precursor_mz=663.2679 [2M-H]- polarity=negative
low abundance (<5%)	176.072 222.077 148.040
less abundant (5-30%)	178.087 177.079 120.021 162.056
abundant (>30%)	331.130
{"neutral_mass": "332.1372", "formula": "C17H20N2O5", "fragments": "331.130 C17H19N2O5-; 178.087 C10H12NO2-; 176.072 C10H10NO2-; 162.056 C9H8NO2-", "smiles": "CCC(NC(=O)c1ccc(OCc2c(C)noc2C)cc1)C(=O)O", "instrument": "Bruker timsTOF Pro 2", "collision_energy": "stepped 20/40/60 eV", "ccs": "259.7"}
